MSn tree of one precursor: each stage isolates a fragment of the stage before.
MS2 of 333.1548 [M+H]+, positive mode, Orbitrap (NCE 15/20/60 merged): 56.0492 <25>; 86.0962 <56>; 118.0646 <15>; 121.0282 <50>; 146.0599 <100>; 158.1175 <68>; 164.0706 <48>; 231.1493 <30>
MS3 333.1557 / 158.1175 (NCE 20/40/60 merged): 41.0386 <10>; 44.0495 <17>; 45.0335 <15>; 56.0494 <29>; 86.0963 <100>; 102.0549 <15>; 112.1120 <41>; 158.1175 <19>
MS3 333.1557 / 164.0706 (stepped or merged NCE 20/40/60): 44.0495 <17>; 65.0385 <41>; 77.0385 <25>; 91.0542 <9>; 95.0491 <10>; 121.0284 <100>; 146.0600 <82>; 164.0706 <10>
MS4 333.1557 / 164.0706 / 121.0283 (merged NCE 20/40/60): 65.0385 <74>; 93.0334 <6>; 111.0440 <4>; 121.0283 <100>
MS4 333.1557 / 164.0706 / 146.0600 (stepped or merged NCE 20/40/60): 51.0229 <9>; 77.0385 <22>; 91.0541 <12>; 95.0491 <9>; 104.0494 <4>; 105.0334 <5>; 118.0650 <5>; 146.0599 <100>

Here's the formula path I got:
C16H21N4O4+, minus C8H5N3O2 gives C8H16NO2+
Formula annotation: C16H20N4O4. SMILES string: CC(C)CC(NC(=O)C(C)n1nnc2ccccc2c1=O)C(=O)O.
